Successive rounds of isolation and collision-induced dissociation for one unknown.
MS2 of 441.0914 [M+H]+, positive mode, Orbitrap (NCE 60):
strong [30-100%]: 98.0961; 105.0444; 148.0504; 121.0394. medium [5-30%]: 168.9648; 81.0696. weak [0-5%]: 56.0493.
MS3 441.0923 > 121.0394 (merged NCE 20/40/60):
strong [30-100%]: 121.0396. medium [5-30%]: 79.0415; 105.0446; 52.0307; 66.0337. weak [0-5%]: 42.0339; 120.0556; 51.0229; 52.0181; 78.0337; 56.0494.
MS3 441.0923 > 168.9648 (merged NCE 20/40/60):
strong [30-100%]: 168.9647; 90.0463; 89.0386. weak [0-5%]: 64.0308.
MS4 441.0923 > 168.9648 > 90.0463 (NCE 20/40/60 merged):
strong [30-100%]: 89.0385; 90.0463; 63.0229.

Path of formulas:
C21H22BrN4O2+ -(C14H16N4O2)-> C7H6Br+ -(Br)-> C7H6+
formula	C21H21BrN4O2
smiles	O=C(Cc1ccccc1Br)NC1(c2nc(-c3ccncc3)no2)CCCCC1
